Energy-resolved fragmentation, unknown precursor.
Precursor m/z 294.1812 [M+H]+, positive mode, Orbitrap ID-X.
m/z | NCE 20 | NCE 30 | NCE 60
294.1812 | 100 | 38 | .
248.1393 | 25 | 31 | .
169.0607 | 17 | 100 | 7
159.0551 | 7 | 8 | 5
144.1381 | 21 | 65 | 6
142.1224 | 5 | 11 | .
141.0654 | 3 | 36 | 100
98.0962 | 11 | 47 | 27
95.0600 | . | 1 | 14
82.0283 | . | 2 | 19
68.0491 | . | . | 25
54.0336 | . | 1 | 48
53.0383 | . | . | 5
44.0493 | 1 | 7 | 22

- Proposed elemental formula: C15H23N3O3
- Which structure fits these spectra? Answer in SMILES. C(C)OCC1CCCN(C(=O)c2nc(C)c(C)[nH]c2=O)C1
